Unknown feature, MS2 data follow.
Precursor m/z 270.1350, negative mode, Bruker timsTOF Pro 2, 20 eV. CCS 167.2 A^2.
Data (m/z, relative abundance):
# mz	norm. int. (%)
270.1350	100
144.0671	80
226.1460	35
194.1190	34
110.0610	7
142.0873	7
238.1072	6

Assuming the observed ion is [M-H]-, M is 270.1350 + 1.0073 = 271.1423 Da.
12 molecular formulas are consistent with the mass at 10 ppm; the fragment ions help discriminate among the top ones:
C13H21NO5 +1.1 ppm, 100%
C11H23F2NO2S +1.9 ppm, 76%
C7H22N5O4P +4.9 ppm, 96%
C11H18FN5O2 -8.0 ppm, 49%
C13H21NO5 explains the most fragment signal, so it is taken as the formula (+1.1 ppm, 4 rings plus double bonds).
Top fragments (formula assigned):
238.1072 C12H16NO4-, loss of methanol (CH4O)
226.1460 C12H20NO3-, loss of carbon dioxide (CO2)
194.1190 C11H16NO2-, loss of C2H4O3
144.0671 C6H10NO3-, loss of C7H10O2
142.0873 C7H12NO2-, loss of C6H8O3
110.0610 C6H8NO-, loss of C7H12O4
Annotation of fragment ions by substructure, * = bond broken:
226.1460 *C1(OC)CCN(C(=O)CC2(OC)CCC2)C1
144.0671 *N1CCC(OC)(C(=O)O)C1
Everything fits COC1(CC(=O)N2CCC(OC)(C(=O)O)C2)CCC1, a C13H21NO5 molecule.
